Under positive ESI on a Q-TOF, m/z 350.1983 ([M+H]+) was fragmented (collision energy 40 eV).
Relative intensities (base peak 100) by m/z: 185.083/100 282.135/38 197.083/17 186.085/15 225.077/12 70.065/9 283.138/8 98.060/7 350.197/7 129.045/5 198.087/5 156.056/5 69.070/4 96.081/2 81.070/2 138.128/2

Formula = C20H23N5O
Smiles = Cc1nnc(-c2cccc(C#N)c2)n1CC(=O)N(C1CC1)C(C)C1CC1
